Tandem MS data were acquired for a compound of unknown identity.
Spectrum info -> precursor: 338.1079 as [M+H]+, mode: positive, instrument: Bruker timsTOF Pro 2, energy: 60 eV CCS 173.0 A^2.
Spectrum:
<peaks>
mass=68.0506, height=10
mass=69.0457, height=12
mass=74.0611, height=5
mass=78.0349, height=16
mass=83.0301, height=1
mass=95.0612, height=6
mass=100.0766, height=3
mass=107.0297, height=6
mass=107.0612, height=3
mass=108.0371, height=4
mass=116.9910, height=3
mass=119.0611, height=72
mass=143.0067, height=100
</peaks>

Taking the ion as [M+H]+, the neutral mass is 338.1079 - 1.0073 = 337.1006 Da.
Mass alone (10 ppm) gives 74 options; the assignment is C16H17ClFN3O2, error +3.8 ppm, RDBE 9.
Fragment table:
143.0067 C7H5ClF+, loss of C9H13N3O2
108.0371 C7H5F+, loss of C9H13ClN3O2
107.0297 C7H4F+, loss of C9H14ClN3O2
100.0766 C5H10NO+, loss of C11H8ClFN2O
74.0611 C3H8NO+, loss of C13H10ClFN2O
69.0457 C3H5N2+, loss of C13H13ClFNO2
68.0506 C4H6N+, loss of C12H12ClFN2O2
Answer: C16H17ClFN3O2, COC1CC(c2ncc[nH]2)N(C(=O)Cc2c(F)cccc2Cl)C1
